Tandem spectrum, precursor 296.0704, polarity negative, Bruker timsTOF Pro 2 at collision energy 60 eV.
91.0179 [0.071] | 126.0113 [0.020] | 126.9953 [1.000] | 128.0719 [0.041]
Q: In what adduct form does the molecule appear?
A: [M-H]-
Q: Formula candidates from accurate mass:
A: C14H16ClNO4 (+3.0 ppm), C9H17Cl2N5O2 (+5.9 ppm), C8H17ClN5O3P (+6.5 ppm), C14H17Cl2N3 (-7.7 ppm), C8H16F4NO4P (+8.0 ppm); 47 CHNOPSFCl formulas within 10 ppm
Q: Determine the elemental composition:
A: C14H16ClNO4
Q: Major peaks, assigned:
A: 128.0719 C6H10NO2-, 126.9953 C6H4ClO-, 91.0179 C6H3O-
Q: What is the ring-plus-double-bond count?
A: 7
Q: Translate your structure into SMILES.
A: CC1(C(=O)O)CCN(C(=O)COc2ccccc2Cl)C1
